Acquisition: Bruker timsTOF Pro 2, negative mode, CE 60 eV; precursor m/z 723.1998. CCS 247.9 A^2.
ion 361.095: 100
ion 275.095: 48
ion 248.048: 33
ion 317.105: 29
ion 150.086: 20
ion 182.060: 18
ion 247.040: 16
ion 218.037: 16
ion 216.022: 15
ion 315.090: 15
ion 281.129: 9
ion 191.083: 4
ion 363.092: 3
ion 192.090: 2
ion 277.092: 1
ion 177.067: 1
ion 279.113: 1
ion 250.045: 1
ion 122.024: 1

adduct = [2M-H]-
neutral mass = 362.1033
formula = C18H19ClN2O4
smiles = CC(C)C(NC(=O)c1ccc(=O)n(Cc2ccccc2Cl)c1)C(=O)O
